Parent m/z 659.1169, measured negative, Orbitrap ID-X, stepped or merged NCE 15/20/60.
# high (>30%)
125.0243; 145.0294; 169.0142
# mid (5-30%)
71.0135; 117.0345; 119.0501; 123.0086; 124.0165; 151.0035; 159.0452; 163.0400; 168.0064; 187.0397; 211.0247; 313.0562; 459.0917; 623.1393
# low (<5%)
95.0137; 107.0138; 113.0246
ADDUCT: [M+Cl]-
FORMULA: C31H28O14
FRAGMENTS: 623.1393 C31H27O14-; 211.0247 C9H7O6-; 169.0142 C7H5O5-; 163.0400 C9H7O3-; 145.0294 C9H5O2-; 125.0243 C6H5O3-; 119.0501 C8H7O-; 117.0345 C8H5O-
RDBE: 18
SMILES: O=C(C=Cc1ccc(O)cc1)OCC1OC(OC(=O)c2cc(O)c(O)c(O)c2)C(OC(=O)C=Cc2ccc(O)cc2)C(O)C1O
